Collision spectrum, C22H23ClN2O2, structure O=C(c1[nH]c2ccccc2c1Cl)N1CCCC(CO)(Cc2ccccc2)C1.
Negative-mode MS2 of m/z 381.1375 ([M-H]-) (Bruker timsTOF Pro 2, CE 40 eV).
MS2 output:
149.0037	48	C8H4ClN-
150.0118	896	C8H5ClN-
178.0075	58	C9H5ClNO-
219.0338	25	C11H8ClN2O-
273.0805	137	C15H14ClN2O-
289.0741	32	C15H14ClN2O2-
351.1278	393	C21H20ClN2O-
379.1227	109
381.1374	999	C22H22ClN2O2-
CCS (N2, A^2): 192.7
